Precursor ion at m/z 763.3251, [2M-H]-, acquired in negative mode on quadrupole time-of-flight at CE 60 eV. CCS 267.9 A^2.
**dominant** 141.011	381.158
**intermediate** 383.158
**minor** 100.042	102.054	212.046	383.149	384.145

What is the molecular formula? C19H27ClN2O4. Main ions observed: 141.011 C7H6ClO-. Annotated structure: CCN(CC(=O)O)C1CCN(C(=O)C(C)Oc2cc(C)ccc2Cl)CC1.
